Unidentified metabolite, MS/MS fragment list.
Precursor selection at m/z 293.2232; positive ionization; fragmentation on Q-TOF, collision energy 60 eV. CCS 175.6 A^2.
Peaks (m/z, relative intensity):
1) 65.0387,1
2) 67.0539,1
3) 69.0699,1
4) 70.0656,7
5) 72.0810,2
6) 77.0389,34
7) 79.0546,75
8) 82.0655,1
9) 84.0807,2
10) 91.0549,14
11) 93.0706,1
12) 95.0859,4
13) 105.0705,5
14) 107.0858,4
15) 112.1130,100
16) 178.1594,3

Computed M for [M+H]+: 293.2232 - 1.0073 = 292.2159
Within 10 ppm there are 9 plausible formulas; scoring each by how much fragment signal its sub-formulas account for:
C10H28N8S +0.5 ppm, 47%
C17H28N2O2 +2.9 ppm, 100%
C12H29ClN6 +5.8 ppm, 44%
C10H25FN8O +8.2 ppm, 48%
C12H26F2N6 -9.5 ppm, 47%
Taking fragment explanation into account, C17H28N2O2 ranks highest (+2.9 ppm; RDBE 5).
Main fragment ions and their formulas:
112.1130 C7H14N+, loss of C10H15NO2
105.0705 C8H9+, loss of C9H20N2O2
95.0859 C7H11+, loss of C10H18N2O2
91.0549 C7H7+, loss of C10H22N2O2
79.0546 C6H7+, loss of C11H22N2O2
77.0389 C6H5+, loss of C11H24N2O2
70.0656 C4H8N+, loss of C13H21NO2
Identified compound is 2-[({bicyclo[2.2.1]hept-5-en-2-yl}methyl)amino]-3-methyl-1-(morpholin-4-yl)butan-1-one; C17H28N2O2; CC(C)C(NCC1CC2C=CC1C2)C(=O)N1CCOCC1
